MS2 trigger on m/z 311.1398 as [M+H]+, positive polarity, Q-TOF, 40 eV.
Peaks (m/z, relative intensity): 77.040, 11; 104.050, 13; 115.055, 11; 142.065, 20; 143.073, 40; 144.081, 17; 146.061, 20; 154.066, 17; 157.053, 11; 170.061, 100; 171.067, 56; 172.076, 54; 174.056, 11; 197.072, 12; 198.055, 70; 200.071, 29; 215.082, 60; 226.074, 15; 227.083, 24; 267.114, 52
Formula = C18H18N2O3
Groups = amide; alcohol; benzene ring; pyridine
Smiles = O=C(NC1CC12CC(O)C2)c1ccc(=O)n(-c2ccccc2)c1
